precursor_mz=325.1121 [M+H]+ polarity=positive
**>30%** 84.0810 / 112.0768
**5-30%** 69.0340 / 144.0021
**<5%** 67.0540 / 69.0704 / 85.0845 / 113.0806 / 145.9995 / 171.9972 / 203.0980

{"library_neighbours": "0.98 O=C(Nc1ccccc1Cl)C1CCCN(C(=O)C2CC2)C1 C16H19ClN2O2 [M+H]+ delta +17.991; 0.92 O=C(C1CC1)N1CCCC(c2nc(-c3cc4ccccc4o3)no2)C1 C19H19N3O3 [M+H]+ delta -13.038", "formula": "C16H18ClFN2O2", "smiles": "O=C(Nc1ccc(Cl)c(F)c1)C1CCCN(C(=O)C2CC2)C1", "instrument": "Bruker timsTOF Pro 2", "collision_energy": "60 eV", "ccs": "176.8"}
